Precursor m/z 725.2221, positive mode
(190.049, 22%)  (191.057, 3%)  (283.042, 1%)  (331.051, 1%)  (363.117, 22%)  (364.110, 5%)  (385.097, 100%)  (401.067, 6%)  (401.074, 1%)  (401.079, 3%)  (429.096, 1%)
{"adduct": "[2M+H]+", "neutral_mass": "362.1078", "formula": "C18H16F2N2O4", "precursor_ion": "C36H33F4N4O8+", "groups": "amide, carbamate, benzene ring", "smiles": "O=C(Nc1ccccc1OCC(F)F)c1cccc(N2CCOC2=O)c1", "name": "N-[2-(2,2-difluoroethoxy)phenyl]-3-(2-oxo-1,3-oxazolidin-3-yl)benzamide", "instrument": "Bruker timsTOF Pro 2", "collision_energy": "40 eV", "ccs": "248.3"}
